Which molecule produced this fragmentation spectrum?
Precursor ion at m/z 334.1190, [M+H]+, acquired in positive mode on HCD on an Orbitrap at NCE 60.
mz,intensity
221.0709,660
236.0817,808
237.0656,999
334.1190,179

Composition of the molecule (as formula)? C19H15N3O3
What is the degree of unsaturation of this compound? 14
What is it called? 5-[5-(OXOLAN-3-YL)-1,2,4-OXADIAZOL-3-YL]-2-PHENYL-1,3-BENZOXAZOLE
What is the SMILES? c1ccc(-c2nc3cc(-c4noc(C5CCOC5)n4)ccc3o2)cc1
